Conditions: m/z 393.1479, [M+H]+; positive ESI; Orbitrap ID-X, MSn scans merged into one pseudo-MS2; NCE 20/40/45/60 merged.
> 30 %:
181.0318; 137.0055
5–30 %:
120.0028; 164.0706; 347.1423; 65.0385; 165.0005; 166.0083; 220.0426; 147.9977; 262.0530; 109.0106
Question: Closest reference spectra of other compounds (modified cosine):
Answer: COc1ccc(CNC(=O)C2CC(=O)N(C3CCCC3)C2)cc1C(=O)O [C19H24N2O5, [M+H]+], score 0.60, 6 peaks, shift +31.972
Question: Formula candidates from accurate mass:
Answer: C19H24N2O5S (+0.1 ppm), C15H31F2O3PS2 (-3.6 ppm), C22H23F3OS (-3.9 ppm); 75 CHNOPSFCl formulas within 5 ppm
Question: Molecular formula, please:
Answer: C19H24N2O5S
Question: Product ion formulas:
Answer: 347.1423 C18H23N2O3S+, 220.0426 C11H10NO2S+, 65.0385 C5H5+
Question: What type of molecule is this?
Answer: Organic acids and derivatives > Carboxylic acids and derivatives > Amino acids, peptides, and analogues
Question: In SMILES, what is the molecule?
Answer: COc1cc(-c2nc(C)c(C(=O)NC(CC(C)C)C(=O)O)s2)ccc1OC
Question: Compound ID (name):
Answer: EiM08-12818
